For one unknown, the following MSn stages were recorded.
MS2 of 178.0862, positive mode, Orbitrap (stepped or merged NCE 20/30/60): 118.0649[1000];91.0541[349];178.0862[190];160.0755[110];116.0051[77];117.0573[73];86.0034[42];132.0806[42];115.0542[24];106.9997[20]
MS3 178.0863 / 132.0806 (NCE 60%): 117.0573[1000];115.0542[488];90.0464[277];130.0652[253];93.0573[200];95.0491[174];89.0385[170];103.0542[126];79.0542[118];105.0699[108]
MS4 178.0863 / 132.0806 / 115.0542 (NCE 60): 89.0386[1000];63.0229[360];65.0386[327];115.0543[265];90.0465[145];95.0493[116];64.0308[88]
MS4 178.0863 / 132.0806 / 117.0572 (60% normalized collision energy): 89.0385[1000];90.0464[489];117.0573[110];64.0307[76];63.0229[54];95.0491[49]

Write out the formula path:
C10H12NO2+, minus CH2O2 gives C9H10N+, minus H3N gives C9H7+
C10H12NO2+, minus CH2O2 gives C9H10N+, minus CH3 gives C8H7N+
Adduct	[M+H]+
Formula	C10H11NO2
Smiles	O=C(O)CC1CNc2ccccc21
